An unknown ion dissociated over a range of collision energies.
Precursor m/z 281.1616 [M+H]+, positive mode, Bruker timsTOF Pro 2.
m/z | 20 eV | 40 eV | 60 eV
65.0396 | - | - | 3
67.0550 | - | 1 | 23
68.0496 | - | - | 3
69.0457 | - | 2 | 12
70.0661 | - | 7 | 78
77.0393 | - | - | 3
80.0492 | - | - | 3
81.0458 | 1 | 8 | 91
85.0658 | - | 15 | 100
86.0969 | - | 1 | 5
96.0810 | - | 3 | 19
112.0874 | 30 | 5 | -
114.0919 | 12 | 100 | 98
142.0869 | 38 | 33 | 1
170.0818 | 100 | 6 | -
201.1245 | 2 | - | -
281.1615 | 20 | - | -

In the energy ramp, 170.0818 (C8H12NO3+) starts as the base peak and 85.0658 (C5H9O+) ends as it.
Major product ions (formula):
170.0818 C8H12NO3+; 142.0869 C7H12NO2+; 114.0919 C6H12NO+; 112.0874 C5H10N3+; 96.0810 C6H10N+; 85.0658 C5H9O+; 81.0458 C4H5N2+; 70.0661 C4H8N+
Formula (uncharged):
C13H20N4O3
Output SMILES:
CN(Cc1ncc[nH]1)C(=O)CN1CCCCC(O)C1=O
